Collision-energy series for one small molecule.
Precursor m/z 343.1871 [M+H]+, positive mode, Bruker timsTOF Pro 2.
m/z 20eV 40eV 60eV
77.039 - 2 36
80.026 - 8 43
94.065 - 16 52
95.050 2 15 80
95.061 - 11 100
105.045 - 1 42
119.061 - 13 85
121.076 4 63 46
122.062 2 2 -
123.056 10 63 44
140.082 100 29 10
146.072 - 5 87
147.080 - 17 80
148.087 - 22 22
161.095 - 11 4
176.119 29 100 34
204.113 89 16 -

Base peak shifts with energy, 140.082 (C6H10N3O+) first, then 95.061 (C5H7N2+) at the top of the ramp.
{"fragments": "204.113 C11H14N3O+; 176.119 C10H14N3+; 148.087 C8H10N3+; 146.072 C8H8N3+; 140.082 C6H10N3O+; 123.056 C6H7N2O+; 121.076 C7H9N2+; 119.061 C7H7N2+", "formula": "C17H22N6O2", "smiles": "COc1ccc(CNC2CC(=O)N(C3CC3)C2c2ccnn2C)nn1", "name": "(4R,5R)-1-cyclopropyl-4-{[(6-methoxypyridazin-3-yl)methyl]amino}-5-(1-methyl-1H-pyrazol-5-yl)pyrrolidin-2-one"}
